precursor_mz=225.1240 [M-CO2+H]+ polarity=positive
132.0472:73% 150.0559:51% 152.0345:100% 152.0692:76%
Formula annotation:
C12H16N2O5
Elucidated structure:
CC(NC(=O)c1coc(C2CCOCC2)n1)C(=O)O
What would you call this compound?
(2R)-2-{[2-(oxan-4-yl)-1,3-oxazol-4-yl]formamido}propanoic acid
Instrument:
Bruker timsTOF Pro 2
Energy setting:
40 eV
Collision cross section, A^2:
151.8
